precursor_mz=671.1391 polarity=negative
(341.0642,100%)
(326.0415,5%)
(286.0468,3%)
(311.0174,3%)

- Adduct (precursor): [M+Cl]-
- Neutral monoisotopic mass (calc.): 636.1690
- Predicted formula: C29H32O16
- Annotation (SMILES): COc1c(OC2OC(COC3OCC(O)(CO)C3O)C(O)C(O)C2O)cc2occ(-c3ccc4c(c3)OCO4)c(=O)c2c1OC
- Instrument: Orbitrap ID-X
- Collision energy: 30% (normalized)
